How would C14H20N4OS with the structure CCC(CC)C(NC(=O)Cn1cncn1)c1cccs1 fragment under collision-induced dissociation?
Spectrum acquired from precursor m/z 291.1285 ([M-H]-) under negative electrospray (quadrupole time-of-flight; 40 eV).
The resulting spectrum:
# m/z (Th),Relative
68.0258,100
82.0416,13
82.9964,49
108.0198,4
220.0433,7
